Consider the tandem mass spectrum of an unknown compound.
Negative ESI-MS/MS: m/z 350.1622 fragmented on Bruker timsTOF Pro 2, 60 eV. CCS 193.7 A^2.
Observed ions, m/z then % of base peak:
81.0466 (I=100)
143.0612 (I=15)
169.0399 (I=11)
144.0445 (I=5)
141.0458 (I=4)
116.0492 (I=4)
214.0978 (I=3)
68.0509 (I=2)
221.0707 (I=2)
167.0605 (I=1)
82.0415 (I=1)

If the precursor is [M-H]-, then M = 350.1622 + 1.0073 = 351.1695 Da.
Taking C19H21N5O2 from the 38 candidates at 10 ppm (-0.1 ppm error, RDBE 12).
Fragment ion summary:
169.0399 C10H5N2O-, loss of C9H15N3O
143.0612 C9H7N2-, loss of C10H13N3O2
141.0458 C9H5N2-, loss of C10H15N3O2
81.0466 C4H5N2-, loss of C15H15N3O2
We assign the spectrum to N-ethyl-2-(1-ethyl-3-methyl-1H-pyrazole-5-amido)quinoline-4-carboxamide, formula C19H21N5O2, SMILES CCNC(=O)c1cc(NC(=O)c2cc(C)nn2CC)nc2ccccc12.
